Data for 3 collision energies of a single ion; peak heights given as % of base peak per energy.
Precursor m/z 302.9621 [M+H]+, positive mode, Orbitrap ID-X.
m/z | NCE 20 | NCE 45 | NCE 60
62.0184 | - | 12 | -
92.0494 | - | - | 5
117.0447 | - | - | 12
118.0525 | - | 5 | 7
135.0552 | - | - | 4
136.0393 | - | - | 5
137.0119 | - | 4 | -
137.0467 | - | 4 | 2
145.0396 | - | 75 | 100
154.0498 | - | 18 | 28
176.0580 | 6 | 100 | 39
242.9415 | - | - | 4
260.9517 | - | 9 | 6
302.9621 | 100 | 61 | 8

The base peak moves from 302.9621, C9H8IN2O2+, at the lowest energy to 145.0396, C8H5N2O+, at the highest.
Q: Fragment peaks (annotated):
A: 176.0580 C9H8N2O2+, 145.0396 C8H5N2O+, 117.0447 C7H5N2+
Q: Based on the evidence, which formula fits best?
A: C9H7IN2O2
Q: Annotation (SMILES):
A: COC(=O)c1ccc2ncc(I)n2c1
